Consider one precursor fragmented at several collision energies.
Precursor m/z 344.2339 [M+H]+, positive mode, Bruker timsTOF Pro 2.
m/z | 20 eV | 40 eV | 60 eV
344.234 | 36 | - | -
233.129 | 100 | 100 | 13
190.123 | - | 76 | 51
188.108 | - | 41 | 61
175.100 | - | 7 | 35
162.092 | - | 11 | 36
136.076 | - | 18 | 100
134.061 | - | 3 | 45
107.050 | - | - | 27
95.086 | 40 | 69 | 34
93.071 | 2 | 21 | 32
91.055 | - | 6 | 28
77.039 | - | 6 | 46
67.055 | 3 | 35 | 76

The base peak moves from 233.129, C13H17N2O2+, at the lowest energy to 136.076, C8H10NO+, at the highest.
1. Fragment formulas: 233.129 C13H17N2O2+; 190.123 C12H16NO+; 188.108 C12H14NO+; 175.100 C11H13NO+; 162.092 C10H12NO+; 136.076 C8H10NO+; 134.061 C8H8NO+; 107.050 C7H7O+
2. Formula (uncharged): C20H29N3O2
3. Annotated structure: c1(OC)cccc(N2CCC(CNC(=O)NC(C3CC3)C3CC3)C2)c1
